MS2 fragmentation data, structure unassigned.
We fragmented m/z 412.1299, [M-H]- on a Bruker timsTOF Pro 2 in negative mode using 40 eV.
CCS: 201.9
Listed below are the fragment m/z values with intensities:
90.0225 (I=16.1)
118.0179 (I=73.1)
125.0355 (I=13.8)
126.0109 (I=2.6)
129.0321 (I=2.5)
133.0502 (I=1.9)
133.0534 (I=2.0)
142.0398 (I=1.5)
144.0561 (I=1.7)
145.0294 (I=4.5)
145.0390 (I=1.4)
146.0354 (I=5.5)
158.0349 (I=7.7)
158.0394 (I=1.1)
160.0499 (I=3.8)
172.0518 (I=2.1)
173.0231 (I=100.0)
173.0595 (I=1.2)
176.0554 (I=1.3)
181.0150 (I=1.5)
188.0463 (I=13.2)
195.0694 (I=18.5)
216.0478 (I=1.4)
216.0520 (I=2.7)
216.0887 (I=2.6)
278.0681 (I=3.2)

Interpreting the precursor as [M-H]- gives M = 412.1299 + 1.0073, i.e. 413.1372 Da.
Of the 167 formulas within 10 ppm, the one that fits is C19H20ClN7O2 (+1.2 ppm, RDBE 13).
Fragment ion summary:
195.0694 C10H12ClN2-, loss of C9H7N5O2
146.0354 C7H4N3O-, loss of C12H15ClN4O
125.0355 C5H5N2O2-, loss of C14H14ClN5
Suggested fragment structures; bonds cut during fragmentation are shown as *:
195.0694 *N1CCN(c2ccc(Cl)cc2)CC1
Hence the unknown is Cn1nnc2cc(C(=O)NCC(=O)N3CCN(c4ccc(Cl)cc4)CC3)cnc21, corresponding to C19H20ClN7O2.
